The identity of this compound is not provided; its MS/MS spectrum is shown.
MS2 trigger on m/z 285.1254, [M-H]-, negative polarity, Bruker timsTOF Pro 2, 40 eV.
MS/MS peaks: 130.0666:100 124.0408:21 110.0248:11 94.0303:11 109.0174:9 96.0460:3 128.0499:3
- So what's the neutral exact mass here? 286.1317
- Ion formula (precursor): C16H17N2O3-
- Exercise: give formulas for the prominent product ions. 130.0666 C9H8N-; 124.0408 C6H6NO2-; 110.0248 C5H4NO2-
- Looking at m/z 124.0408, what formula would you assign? C6H6NO2-
- Which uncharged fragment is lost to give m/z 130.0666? C7H9NO3
- Predicted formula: C16H18N2O3
- Total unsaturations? 9
- Functional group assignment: carboxylic acid; amide; benzene ring; indole; piperidine
- Identify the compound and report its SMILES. Cn1c(C(=O)N2CCCC(C(=O)O)C2)cc2ccccc21
